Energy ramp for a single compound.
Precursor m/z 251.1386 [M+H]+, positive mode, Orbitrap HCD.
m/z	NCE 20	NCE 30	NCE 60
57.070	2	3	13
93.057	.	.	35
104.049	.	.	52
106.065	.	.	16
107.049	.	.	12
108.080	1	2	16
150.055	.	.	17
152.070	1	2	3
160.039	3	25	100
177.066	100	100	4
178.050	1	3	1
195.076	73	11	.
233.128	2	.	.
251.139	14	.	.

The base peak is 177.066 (C9H9N2O2+) when the collision energy is low and 160.039 (C9H6NO2+) when it is high.
Fragments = 195.076 C9H11N2O3+, 177.066 C9H9N2O2+, 160.039 C9H6NO2+, 150.055 C8H8NO2+, 108.080 C7H10N+, 107.049 C7H7O+, 106.065 C7H8N+, 104.049 C7H6N+
Formula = C13H18N2O3
Smiles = Cc1ccc(C(=O)O)cc1NC(=O)NC(C)(C)C
Name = 3-[(tert-butylcarbamoyl)amino]-4-methylbenzoic acid
